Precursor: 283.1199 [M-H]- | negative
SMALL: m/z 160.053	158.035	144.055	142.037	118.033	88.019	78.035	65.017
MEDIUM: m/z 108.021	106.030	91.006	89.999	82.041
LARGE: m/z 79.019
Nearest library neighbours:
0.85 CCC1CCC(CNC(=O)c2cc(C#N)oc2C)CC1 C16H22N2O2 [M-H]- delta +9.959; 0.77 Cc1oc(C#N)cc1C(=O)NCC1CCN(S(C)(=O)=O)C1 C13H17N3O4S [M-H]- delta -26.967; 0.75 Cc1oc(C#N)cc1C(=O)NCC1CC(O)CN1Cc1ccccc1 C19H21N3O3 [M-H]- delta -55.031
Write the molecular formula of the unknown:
C15H16N4O2
Structure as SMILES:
Cc1oc(C#N)cc1C(=O)Nc1ccnn1C(C)C1CC1
Instrument:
Bruker timsTOF Pro 2
CE:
60 eV
CCS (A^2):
168.4
